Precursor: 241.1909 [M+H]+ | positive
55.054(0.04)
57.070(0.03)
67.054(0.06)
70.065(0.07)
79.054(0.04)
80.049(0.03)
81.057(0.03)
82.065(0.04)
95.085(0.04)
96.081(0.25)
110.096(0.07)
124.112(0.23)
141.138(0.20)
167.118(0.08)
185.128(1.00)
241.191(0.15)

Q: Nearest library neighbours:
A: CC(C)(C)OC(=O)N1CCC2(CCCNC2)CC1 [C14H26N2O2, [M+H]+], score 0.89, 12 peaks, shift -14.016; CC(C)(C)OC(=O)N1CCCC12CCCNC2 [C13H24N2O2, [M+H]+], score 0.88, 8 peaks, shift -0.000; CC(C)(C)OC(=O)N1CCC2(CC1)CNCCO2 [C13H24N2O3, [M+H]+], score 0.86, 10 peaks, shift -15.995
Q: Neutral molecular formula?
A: C13H24N2O2
Q: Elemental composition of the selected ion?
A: C13H25N2O2+
Q: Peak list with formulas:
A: 185.128 C9H17N2O2+, 167.118 C9H15N2O+, 141.138 C8H17N2+, 124.112 C8H14N+, 110.096 C7H12N+, 96.081 C6H10N+, 70.065 C4H8N+, 67.054 C5H7+
Q: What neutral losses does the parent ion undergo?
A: C4H8 (butene) to 185.128; C5H8O2 (a Boc group, as isobutene + CO2) to 141.138
Q: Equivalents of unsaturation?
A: 3
Q: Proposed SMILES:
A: N1CCCC2CN(C(=O)OC(C)(C)C)CCC12
Q: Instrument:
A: Orbitrap ID-X, MSn scans merged into one pseudo-MS2
Q: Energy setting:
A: merged NCE 15/20/40/60
